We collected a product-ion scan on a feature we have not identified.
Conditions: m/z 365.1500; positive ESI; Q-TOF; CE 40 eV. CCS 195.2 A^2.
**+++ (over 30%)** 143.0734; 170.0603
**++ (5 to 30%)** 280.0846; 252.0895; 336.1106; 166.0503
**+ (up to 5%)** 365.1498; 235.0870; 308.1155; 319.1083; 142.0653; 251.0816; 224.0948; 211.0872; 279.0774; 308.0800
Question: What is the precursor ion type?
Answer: [M+H]+
Question: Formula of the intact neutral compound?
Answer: C21H20N2O4
Question: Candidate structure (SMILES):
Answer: CCOc1cc2c(cc1NC(=O)c1ccc3nccc(C)c3c1)OCCO2
